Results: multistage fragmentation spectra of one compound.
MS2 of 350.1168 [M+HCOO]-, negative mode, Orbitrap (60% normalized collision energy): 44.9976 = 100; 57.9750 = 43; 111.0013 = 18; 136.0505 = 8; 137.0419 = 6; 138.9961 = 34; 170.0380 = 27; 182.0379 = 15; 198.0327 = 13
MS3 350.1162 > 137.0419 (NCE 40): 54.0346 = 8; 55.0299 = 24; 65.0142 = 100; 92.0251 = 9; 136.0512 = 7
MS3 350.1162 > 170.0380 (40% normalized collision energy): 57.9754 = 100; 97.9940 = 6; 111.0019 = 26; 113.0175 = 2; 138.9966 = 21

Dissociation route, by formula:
C16H20N3O4S- -(C10H12O3)-> C6H8N3OS-
Formula	C15H19N3O2S
Smiles	c1(CO)cnc(SCc2ccccc2C)n1CC(=O)NC
